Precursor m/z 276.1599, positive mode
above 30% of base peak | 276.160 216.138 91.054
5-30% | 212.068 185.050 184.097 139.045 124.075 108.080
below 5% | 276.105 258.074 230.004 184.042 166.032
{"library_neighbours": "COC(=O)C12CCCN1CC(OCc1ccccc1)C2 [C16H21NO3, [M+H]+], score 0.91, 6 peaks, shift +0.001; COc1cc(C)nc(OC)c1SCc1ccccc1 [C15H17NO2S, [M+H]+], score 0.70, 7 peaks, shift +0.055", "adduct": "[M+H]+", "neutral_mass": "275.1533", "formula": "C13H22FNO4", "precursor_ion": "C13H23FNO4+", "fragments": "216.138 C11H19FNO2+; 184.097 C9H14NO3+; 124.075 C7H10NO+; 108.080 C7H10N+", "rdbe": "3", "instrument": "Orbitrap ID-X", "collision_energy": "30% (normalized)"}
